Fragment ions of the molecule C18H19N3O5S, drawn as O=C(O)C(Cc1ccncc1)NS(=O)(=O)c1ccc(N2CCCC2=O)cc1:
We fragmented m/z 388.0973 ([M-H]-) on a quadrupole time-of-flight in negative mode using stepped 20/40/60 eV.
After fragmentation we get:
104.050; 139 | 148.041; 335 | 160.077; 533 | 175.088; 72 | 176.072; 49 | 224.039; 999 | 239.049; 466 | 388.097; 697
Ion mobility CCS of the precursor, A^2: 207.4
